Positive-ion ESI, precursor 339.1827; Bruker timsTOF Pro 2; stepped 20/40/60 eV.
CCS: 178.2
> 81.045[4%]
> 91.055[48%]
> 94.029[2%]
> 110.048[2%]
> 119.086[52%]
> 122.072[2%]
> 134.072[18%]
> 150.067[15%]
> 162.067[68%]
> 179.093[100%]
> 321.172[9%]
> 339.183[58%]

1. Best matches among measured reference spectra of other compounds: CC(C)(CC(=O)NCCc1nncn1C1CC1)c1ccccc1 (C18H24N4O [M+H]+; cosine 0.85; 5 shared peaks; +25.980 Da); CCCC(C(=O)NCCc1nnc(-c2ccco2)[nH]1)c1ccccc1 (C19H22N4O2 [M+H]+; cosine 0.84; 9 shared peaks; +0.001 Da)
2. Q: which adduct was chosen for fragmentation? [M+H]+
3. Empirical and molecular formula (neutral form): C19H22N4O2
4. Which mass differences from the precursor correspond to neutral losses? H2O (water) to 321.172
5. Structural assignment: CC(C)(CC(=O)NCCc1nnc(-c2ccco2)[nH]1)c1ccccc1
